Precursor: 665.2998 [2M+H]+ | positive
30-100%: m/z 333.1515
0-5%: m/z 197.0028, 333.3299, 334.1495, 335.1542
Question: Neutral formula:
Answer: C14H19F3N4O2
Question: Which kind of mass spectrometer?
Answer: Bruker timsTOF Pro 2
Question: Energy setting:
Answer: 20 eV
Question: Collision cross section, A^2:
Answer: 242.2
